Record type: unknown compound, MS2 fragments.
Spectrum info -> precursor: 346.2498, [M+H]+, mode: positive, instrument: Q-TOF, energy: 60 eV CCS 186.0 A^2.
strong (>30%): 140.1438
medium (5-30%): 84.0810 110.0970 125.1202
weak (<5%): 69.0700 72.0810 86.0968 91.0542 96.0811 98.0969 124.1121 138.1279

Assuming [M+H]+, subtracting the adduct gives 346.2498 - 1.0073 = 345.2425 Da for the neutral.
Accurate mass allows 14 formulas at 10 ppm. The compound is C20H31N3O2 (+2.6 ppm, 7 rings plus double bonds).
Fragments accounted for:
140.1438 C9H18N+, loss of C11H14N2O2
125.1202 C8H15N+, loss of C12H17N2O2
110.0970 C7H12N+, loss of C13H20N2O2
84.0810 C5H10N+, loss of C15H22N2O2; tetrahydropyridinium (piperidine type)
Identified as CC(C)C(C(=O)NCc1cccc(C(=O)N(C)C)c1)N1CCCCC1 (molecular formula C20H31N3O2).
